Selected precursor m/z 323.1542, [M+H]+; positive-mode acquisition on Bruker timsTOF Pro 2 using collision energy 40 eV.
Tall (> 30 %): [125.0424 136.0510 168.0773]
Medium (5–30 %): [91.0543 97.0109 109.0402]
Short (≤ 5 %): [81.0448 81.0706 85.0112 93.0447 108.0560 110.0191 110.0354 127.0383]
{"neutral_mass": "322.1463", "precursor_ion": "C15H23N4O2S+", "fragments": "168.0773 C7H10N3O2+; 136.0510 C6H6N3O+; 125.0424 C7H9S+; 109.0402 C5H5N2O+; 97.0109 C5H5S+", "formula": "C15H22N4O2S", "rdbe": "7", "groups": "methoxy, urea, thiophene, pyrazole", "smiles": "C(C)(c1ccc(C)s1)N(C)C(=O)Nc1cnn(CCOC)c1"}
